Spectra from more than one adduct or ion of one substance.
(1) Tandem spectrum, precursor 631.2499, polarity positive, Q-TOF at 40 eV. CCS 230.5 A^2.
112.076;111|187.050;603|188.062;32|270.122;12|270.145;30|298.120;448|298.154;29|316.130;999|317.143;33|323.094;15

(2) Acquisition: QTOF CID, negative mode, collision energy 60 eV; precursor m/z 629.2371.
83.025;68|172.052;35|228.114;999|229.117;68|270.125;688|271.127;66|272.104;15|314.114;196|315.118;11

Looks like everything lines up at 315.1213 from 631.2499 as [2M+H]+, 315.1222 from 629.2371 as [2M-H]- neutral.
State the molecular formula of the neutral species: C16H17N3O4. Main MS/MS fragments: from the [2M+H]+ precursor, 316.130 C16H18N3O4+; 298.120 C16H16N3O3+; 187.050 C10H7N2O2+; 112.076 C6H10NO+. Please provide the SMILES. Cc1nc(-c2cccc(C(=O)N3CCCC(C(=O)O)C3)c2)no1.
